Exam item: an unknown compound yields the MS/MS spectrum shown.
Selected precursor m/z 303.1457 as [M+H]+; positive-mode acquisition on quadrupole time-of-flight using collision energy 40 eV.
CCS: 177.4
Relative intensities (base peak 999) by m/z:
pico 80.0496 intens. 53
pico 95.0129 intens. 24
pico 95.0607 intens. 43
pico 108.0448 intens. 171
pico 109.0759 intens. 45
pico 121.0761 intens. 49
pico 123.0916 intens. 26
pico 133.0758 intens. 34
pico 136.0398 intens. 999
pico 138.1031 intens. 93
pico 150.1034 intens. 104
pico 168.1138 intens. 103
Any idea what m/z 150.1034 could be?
C8H12N3+
Loss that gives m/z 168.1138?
C7H5NO2
Identify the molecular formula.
C15H18N4O3
Degrees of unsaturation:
9
Detected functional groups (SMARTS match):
amide, phenol, pyridine, pyrazole
In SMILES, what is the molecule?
Cc1nc(O)ccc1C(=O)NC1CCOC1c1cnn(C)c1
